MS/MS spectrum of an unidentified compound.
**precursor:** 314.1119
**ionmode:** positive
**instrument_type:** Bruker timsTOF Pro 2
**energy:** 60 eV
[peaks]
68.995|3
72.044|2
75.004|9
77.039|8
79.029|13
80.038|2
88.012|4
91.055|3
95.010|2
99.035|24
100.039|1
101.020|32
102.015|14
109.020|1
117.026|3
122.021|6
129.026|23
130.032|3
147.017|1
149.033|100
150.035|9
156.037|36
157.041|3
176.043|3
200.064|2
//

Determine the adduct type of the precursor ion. [M+H]+. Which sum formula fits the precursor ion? C14H15F3N3O2+. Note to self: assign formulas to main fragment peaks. 156.037 C6H4F2N3+; 149.033 C5H4F3N2+; 99.035 C4H4FN2+. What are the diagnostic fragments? 77.039 = phenyl. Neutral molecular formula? C14H14F3N3O2. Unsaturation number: 8. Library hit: N-(2-phenoxyethyl)-2-[3-(trifluoromethyl)-1H-pyrazol-1-yl]acetamide. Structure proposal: O=C(Cn1ccc(C(F)(F)F)n1)NCCOc1ccccc1.
